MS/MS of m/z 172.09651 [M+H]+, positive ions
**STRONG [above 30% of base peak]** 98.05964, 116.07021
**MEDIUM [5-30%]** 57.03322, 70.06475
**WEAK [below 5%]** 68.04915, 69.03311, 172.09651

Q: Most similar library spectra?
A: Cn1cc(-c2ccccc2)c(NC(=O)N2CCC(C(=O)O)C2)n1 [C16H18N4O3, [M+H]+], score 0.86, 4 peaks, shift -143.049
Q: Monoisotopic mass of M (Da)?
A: 171.0895
Q: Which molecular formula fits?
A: C8H13NO3
Q: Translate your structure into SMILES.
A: CCC(=O)N1CCC(C(=O)O)C1
Q: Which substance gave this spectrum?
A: 1-propanoylpyrrolidine-3-carboxylic acid
Q: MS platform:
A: Orbitrap ID-X
Q: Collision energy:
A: NCE 30
